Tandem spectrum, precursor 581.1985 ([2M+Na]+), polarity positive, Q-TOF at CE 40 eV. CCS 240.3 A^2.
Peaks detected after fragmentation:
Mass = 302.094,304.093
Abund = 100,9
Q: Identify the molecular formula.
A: C13H17N3O2S
